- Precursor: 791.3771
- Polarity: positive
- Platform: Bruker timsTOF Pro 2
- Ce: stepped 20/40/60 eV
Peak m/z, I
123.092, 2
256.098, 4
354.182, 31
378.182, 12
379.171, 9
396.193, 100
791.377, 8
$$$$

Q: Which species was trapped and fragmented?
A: [2M+H]+
Q: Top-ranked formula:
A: C22H25N3O4
Q: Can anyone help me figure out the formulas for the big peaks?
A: 396.193 C22H26N3O4+, 378.182 C22H24N3O3+, 354.182 C20H24N3O3+
Q: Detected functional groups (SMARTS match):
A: amide, lactam, imide, benzene ring, pyrrolidine
Q: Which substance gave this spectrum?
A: 2-cyclohexyl-5-{4-oxo-3,9-diazabicyclo[4.2.1]nonane-9-carbonyl}-2,3-dihydro-1H-isoindole-1,3-dione
Q: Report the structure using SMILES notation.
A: O=C1CC2CCC(CN1)N2C(=O)c1ccc2c(c1)C(=O)N(C1CCCCC1)C2=O
